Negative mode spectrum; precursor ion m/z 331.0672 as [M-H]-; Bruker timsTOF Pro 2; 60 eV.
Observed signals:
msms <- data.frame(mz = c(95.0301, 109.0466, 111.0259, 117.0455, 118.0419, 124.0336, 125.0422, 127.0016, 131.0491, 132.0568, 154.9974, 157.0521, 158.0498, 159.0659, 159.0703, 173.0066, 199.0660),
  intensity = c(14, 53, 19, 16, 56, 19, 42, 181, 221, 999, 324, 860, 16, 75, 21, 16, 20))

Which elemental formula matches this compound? C15H13FN4O2S
Assigned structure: Cc1ccc(F)cc1S(=O)(=O)Nc1cccnc1-n1cccn1
